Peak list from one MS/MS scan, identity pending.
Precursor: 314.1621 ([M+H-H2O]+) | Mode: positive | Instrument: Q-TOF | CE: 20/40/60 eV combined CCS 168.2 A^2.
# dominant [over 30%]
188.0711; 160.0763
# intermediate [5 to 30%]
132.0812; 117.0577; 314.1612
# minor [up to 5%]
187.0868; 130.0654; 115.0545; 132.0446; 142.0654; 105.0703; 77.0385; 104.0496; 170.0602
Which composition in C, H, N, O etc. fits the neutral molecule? C16H21N5O3. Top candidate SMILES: CC(=O)NCc1cc(OC2CCN(Cc3noc(C)n3)C2)ccn1.
